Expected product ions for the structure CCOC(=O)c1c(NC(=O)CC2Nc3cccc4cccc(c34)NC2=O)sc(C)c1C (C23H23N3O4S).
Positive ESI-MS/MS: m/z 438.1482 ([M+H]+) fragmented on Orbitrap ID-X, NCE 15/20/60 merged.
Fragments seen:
big peaks (>30%): 169.076 [C11H9N2+]; 197.071 [C12H9N2O+]; 239.081 [C14H11N2O2+]
mid-size peaks (5-30%): 154.032 [C7H8NOS+]; 196.042 [C9H10NO2S+]; 234.022 [C11H8NO3S+]; 392.106 [C21H18N3O3S+]
small peaks (<5%): 200.074 [C9H14NO2S+]; 360.132
